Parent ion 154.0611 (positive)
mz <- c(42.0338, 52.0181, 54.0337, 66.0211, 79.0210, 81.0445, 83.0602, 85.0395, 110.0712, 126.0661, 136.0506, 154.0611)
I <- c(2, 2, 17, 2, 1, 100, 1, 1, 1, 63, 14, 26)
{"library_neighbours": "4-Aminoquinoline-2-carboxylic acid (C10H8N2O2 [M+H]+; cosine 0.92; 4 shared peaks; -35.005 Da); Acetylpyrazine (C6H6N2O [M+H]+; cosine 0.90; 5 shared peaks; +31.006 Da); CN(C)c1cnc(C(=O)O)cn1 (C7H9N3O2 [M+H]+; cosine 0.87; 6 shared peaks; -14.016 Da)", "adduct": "[M+H]+", "candidate_formulas": "C6H7N3O2 (0.0 ppm)", "formula": "C6H7N3O2", "fragments": "136.0506 C6H6N3O+, 126.0661 C5H8N3O+, 81.0445 C4H5N2+", "groups": "carboxylic acid", "smiles": "CNc1cnc(C(=O)O)cn1", "instrument": "Orbitrap ID-X", "collision_energy": "30% (normalized)"}
